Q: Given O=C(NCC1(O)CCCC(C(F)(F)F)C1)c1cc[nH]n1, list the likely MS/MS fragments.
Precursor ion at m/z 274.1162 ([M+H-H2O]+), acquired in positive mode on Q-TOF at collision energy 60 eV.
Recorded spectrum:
[
[75.025, 4]
[77.040, 27]
[79.053, 3]
[79.055, 2]
[85.046, 5]
[91.057, 5]
[95.025, 100]
[97.045, 4]
[109.046, 2]
[123.061, 14]
[128.045, 4]
[135.045, 6]
[143.069, 10]
[158.063, 5]
]
